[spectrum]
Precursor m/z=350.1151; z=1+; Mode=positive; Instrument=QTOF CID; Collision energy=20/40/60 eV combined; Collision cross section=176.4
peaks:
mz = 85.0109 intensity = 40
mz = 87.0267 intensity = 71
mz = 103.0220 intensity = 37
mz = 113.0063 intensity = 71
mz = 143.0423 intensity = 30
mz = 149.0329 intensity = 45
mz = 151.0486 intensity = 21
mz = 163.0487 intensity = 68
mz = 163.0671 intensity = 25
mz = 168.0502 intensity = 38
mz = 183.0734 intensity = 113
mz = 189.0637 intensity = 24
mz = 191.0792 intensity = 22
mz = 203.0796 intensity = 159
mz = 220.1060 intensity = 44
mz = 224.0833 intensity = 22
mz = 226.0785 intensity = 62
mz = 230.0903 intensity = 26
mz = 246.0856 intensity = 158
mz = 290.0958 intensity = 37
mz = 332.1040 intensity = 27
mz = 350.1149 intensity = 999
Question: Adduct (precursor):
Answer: [M+H]+
Question: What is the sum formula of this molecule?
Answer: C14H18F3N3O2S
Question: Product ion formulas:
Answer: 246.0856 C10H11F3N3O+; 226.0785 C10H10F2N3O+; 203.0796 C9H10F3N2+; 163.0487 C6H6F3N2+; 87.0267 C4H7S+
Question: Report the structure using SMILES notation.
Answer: O=C(NCC1CCc2nc(C(F)(F)F)cn2C1)C1(O)CCSC1
